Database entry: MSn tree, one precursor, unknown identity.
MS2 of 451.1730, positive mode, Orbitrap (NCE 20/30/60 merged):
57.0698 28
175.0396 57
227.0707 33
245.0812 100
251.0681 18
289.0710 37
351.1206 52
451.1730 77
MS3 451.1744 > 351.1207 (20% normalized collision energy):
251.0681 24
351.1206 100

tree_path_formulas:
C24H28NaO7+ -(C5H8O2)-> C19H20NaO5+
1. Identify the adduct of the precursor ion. [M+Na]+
2. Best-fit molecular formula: C24H28O7
3. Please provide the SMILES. CC(C)=CC(=O)OC1c2c(ccc3ccc(=O)oc23)OC(C)(C)C1OC(=O)CC(C)C
4. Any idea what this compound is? [8,8-dimethyl-10-(3-methylbut-2-enoyloxy)-2-oxo-9,10-dihydropyrano[2,3-f]chromen-9-yl] 3-methylbutanoate
